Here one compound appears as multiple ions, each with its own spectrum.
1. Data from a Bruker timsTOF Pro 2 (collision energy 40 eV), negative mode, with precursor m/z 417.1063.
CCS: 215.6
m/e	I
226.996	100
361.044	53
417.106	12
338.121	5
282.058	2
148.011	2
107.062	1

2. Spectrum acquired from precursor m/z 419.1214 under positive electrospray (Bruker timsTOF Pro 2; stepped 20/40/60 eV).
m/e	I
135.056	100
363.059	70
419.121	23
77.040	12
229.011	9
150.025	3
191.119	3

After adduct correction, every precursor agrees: 418.1136 from 417.1063 as [M-H]-; 418.1141 from 419.1214 as [M+H]+.
Formula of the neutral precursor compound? C19H22N4O3S2
Which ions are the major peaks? from the [M-H]- precursor, 361.044 C15H13N4O3S2-, 338.121 C18H18N4OS-
In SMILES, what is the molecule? CC(C)(C)n1nc(C(=O)Nc2nc3ccc(S(C)(=O)=O)cc3s2)cc1C1CC1
